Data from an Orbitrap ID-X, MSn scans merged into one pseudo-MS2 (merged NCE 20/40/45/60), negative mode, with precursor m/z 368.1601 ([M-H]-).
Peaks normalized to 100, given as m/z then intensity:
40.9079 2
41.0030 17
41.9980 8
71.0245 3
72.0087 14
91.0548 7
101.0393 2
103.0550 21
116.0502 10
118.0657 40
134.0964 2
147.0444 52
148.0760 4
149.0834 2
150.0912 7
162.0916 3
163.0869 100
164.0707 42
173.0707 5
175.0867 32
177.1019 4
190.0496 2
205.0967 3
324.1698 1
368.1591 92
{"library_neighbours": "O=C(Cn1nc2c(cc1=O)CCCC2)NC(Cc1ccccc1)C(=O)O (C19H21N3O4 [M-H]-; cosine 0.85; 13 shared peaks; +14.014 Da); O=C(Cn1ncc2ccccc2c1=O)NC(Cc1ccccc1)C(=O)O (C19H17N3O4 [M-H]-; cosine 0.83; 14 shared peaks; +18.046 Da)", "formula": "C20H23N3O4", "fragments": "164.0707 C9H10NO2-; 163.0869 C9H11N2O-; 147.0444 C9H7O2-", "smiles": "O=C(Cn1nc2c(cc1=O)CCCCC2)NC(Cc1ccccc1)C(=O)O"}
